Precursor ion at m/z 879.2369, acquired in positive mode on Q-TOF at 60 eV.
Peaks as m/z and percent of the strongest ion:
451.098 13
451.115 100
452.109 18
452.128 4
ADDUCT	[2M+Na]+
FORMULA	C22H16N6O4
